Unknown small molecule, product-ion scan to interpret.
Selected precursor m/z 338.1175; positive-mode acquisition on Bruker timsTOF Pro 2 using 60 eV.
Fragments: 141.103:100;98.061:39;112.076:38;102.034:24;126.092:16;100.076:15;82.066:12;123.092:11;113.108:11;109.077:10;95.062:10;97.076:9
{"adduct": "[M+H]+", "neutral_mass": "337.1096", "precursor_ion": "C15H20N3O4S+", "fragments": "141.103 C7H13N2O+; 126.092 C7H12NO+; 123.092 C7H11N2+; 112.076 C6H10NO+; 102.034 C7H4N+; 100.076 C5H10NO+; 98.061 C5H8NO+; 82.066 C5H8N+", "diagnostic_ions": "100.076 = methylene-morpholinium", "formula": "C15H19N3O4S", "rdbe": "8", "groups": "alcohol; tertiary amine; nitrile; sulfonamide; benzene ring; piperazine; morpholine", "smiles": "N#Cc1cccc(S(=O)(=O)N2CCN3CCOCC3(CO)C2)c1"}
